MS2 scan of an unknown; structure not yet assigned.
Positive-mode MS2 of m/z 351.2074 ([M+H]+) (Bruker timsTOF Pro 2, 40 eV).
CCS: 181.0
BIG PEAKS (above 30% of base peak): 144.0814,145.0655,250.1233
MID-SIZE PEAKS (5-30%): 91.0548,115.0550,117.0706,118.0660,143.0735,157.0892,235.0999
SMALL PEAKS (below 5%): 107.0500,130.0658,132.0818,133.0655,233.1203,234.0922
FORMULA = C22H26N2O2
SMILES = OC1CCN(Cc2ccccc2NCC2=Cc3ccccc3OC2)CC1
